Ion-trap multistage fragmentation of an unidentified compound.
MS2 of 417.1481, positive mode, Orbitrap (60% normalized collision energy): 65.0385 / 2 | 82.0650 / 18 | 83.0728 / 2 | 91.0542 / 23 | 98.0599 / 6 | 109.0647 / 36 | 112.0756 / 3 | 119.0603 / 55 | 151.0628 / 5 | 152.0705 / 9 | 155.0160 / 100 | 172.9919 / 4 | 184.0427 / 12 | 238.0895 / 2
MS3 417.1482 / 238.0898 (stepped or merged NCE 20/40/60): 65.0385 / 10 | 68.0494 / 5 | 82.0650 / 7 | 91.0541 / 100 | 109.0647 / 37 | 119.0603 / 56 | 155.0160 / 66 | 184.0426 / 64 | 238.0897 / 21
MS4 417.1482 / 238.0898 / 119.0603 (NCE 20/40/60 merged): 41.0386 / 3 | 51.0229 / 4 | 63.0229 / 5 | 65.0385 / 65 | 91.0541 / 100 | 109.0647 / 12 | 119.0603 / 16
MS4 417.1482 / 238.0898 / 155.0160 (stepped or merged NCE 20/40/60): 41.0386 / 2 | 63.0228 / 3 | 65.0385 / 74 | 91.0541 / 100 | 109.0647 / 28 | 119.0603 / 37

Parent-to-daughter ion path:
C21H25N2O5S+, minus C9H9NO3 gives C12H16NO2S+, minus C5H9N gives C7H7O2S+
Adduct: [M+H]+
Formula: C21H24N2O5S
Smiles: Cc1ccc(S(=O)(=O)N2CCC(C(=O)Nc3ccc4c(c3)OCCO4)CC2)cc1
